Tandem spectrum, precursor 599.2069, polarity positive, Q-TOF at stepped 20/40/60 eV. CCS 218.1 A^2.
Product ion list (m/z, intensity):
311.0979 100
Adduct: [2M+Na]+
Formula: C13H15F3N2O2
